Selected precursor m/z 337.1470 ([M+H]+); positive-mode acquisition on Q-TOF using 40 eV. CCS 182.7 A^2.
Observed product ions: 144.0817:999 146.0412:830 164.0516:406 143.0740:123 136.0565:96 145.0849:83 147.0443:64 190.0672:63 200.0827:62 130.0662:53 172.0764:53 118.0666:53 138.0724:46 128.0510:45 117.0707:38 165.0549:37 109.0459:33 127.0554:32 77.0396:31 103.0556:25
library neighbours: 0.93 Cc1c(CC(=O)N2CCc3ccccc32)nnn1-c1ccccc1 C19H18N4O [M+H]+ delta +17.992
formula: C19H17FN4O
diagnostic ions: 109.0459 = fluorobenzyl
groups: amide, benzene ring, aryl fluoride
smiles: c1cccc(-n2nnc(CC(=O)N3CCc4ccc(F)cc43)c2C)c1
